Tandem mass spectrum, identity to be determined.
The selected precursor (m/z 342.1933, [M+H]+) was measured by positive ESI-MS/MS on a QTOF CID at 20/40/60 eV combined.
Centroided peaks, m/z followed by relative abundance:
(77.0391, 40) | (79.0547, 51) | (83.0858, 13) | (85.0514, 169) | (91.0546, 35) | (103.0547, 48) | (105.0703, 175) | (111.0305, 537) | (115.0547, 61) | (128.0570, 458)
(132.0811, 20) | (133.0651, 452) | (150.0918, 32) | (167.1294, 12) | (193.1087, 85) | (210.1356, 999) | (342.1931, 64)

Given [M+H]+, one obtains M = 342.1933 - 1.0073 = 341.1860 Da.
Candidate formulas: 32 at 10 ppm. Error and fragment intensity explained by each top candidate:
C15H24FN5O3 -0.9 ppm, 100%
C18H23N5O2 +2.5 ppm, 100%
C18H31NOS2 +3.9 ppm, 78%
C15H27N5O2S -7.4 ppm, 100%
C11H28FN7S2 +8.4 ppm, 57%
Candidate C18H23N5O2 preferred (+2.5 ppm, RDBE 10); candidates such as C15H24FN5O3 achieve the same coverage only with more heteroatom kinds.
Main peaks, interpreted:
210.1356 C9H16N5O+, loss of C9H8O
193.1087 C9H13N4O+, loss of C9H11NO
133.0651 C9H9O+, loss of C9H15N5O
128.0570 C3H6N5O+, loss of C15H18O
111.0305 C3H3N4O+, loss of C15H21NO
105.0703 C8H9+, loss of C10H15N5O2
85.0514 C2H5N4+, loss of C16H19NO2
Pieces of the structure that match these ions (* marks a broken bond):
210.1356 *NC(=O)Nc1ncn(C2CCCCC2)n1
193.1087 *C(=O)Nc1ncn(C2CCCCC2)n1
133.0651 *C1c2ccccc2CC1O
128.0570 *NC(=O)Nc1ncn(*)n1
Candidate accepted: N(C(=O)NC1c2ccccc2CC1O)c1ncn(C2CCCCC2)n1, C18H23N5O2.
